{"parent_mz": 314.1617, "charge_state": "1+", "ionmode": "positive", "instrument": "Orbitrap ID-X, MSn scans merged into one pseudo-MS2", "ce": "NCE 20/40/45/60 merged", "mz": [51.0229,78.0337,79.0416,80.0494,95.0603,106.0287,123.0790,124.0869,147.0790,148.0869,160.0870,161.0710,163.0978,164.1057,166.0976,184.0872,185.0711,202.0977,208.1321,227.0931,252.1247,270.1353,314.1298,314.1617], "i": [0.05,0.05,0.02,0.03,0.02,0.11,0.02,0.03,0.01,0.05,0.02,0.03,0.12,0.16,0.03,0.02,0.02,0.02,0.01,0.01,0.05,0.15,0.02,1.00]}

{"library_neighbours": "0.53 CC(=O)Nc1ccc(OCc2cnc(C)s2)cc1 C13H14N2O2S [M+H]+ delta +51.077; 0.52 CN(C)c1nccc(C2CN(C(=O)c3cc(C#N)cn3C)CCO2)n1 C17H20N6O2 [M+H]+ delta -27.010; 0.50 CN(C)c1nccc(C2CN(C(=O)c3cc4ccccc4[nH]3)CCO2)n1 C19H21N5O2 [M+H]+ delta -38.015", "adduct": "[M+H]+", "neutral_mass": "313.1539", "candidate_formulas": "C16H19N5O2 (+1.8 ppm), C12H24FNO7 (+2.4 ppm), C11H20ClN9 (+4.5 ppm); 13 CHNOPSFCl formulas within 5 ppm", "formula": "C16H19N5O2", "fragments": "270.1353 C14H16N5O+, 164.1057 C8H12N4+, 163.0978 C8H11N4+", "smiles": "c1cnccc1C(=O)Nc1c(C)nc(N2CCOCC2)nc1C"}
